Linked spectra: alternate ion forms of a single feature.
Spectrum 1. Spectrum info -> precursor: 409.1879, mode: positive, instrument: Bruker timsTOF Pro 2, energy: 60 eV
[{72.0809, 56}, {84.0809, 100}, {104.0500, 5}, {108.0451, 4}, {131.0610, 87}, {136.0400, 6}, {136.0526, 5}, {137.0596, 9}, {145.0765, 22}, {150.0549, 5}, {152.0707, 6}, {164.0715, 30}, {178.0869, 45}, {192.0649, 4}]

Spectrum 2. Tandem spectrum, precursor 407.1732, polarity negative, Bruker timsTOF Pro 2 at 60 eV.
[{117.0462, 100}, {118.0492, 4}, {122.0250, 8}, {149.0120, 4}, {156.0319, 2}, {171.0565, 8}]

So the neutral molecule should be 408.1806 from 409.1879 as [M+H]+, 408.1805 from 407.1732 as [M-H]-.
FORMULA	C22H24N4O4
FRAGMENTS	from the [M+H]+ precursor, 178.0869 C10H12NO2+; 164.0715 C9H10NO2+; 131.0610 C8H7N2+; 84.0809 C5H10N+; 72.0809 C4H10N+
SMILES	CCN(CC(=O)Nc1ccc2c(c1)OCCO2)C(C)C(=O)Nc1ccc(C#N)cc1
